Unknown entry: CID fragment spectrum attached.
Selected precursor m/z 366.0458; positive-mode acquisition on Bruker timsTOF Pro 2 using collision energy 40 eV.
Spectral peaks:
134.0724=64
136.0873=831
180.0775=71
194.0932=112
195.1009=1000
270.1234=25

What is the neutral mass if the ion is [M+H]+? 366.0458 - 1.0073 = 365.0385 Da.
The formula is C15H16BrN3O3 (+2.8 ppm, RDBE 9).
Main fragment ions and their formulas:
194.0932 C9H12N3O2+, loss of C6H5BrO
180.0775 C8H10N3O2+, loss of C7H7BrO
136.0873 C7H10N3+, loss of C8H7BrO3
134.0724 C7H8N3+, loss of C8H9BrO3
Which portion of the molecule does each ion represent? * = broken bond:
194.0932 *Cc1nnc2n1CCC(C(=O)OC)C2
180.0775 *c1nnc2n1CCC(C(=O)OC)C2
136.0873 *Cc1nnc2n1CCC(*)C2
134.0724 *Cc1nnc2n1CCC(*)C2
The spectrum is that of methyl 3-[(4-bromophenoxy)methyl]-5H,6H,7H,8H-[1,2,4]triazolo[4,3-a]pyridine-7-carboxylate, C15H16BrN3O3, SMILES O(Cc1nnc2n1CCC(C(=O)OC)C2)c1ccc(Br)cc1.
